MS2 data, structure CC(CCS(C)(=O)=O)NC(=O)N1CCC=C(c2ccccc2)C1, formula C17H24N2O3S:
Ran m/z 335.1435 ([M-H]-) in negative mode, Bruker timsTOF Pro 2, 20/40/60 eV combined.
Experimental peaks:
-----
(63.9625;3)
(78.9857;14)
(103.0553;2)
(131.0866;2)
(158.0974;100)
(176.0390;36)
(335.1436;12)
-----
Ion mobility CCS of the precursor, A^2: 183.8
